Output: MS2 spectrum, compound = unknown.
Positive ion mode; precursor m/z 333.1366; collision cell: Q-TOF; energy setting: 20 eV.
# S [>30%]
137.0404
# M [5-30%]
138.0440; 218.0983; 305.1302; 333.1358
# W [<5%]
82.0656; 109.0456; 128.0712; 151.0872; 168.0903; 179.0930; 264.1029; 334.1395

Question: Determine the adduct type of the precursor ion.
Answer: [M+H]+
Question: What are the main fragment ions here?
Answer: 264.1029 C14H15FNO3+, 218.0983 C13H13FNO+, 137.0404 C8H6FO+, 128.0712 C6H10NO2+, 109.0456 C7H6F+
Question: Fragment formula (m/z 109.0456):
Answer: C7H6F+
Question: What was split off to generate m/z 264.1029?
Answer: C2H3N3
Question: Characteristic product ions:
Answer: 109.0456 = fluorobenzyl
Question: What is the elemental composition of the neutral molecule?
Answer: C16H17FN4O3
Question: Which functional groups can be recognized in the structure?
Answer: carboxylic acid, amide, benzene ring, aryl fluoride
Question: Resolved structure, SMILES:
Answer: Cc1ccc(C(=O)NC2CC(C(=O)O)CC2n2ccnn2)cc1F
